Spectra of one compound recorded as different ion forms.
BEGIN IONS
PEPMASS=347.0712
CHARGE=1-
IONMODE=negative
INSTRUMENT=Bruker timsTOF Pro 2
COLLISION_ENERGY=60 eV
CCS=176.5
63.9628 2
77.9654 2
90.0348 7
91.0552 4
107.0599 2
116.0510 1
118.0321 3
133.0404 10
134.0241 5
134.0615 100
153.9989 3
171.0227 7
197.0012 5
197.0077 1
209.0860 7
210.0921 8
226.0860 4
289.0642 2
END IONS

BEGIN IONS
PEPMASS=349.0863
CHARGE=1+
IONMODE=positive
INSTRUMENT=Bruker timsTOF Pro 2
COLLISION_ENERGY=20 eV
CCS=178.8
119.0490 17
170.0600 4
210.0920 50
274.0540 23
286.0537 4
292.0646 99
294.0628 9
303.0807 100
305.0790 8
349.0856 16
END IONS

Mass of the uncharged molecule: 348.0785 from 347.0712 as [M-H]-; 348.0790 from 349.0863 as [M+H]+.
FORMULA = C16H16N2O5S
FRAGMENTS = from the [M-H]- precursor, 210.0921 C14H12NO-; 209.0860 C14H11NO-; 171.0227 C6H7N2O2S-; 134.0615 C8H8NO-; 90.0348 C6H4N-
SMILES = Cc1ccccc1C(=O)Nc1cccc(S(=O)(=O)NCC(=O)O)c1
